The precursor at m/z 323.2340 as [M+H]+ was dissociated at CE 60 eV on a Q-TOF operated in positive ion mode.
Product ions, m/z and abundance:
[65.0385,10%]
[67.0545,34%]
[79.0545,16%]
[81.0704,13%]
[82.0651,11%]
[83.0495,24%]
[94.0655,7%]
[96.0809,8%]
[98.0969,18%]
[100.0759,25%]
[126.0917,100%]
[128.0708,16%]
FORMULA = C18H30N2O3
SMILES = O=C(NCC1(CC2CC2)CC1)C1CCC(CN2CCOCC2)O1
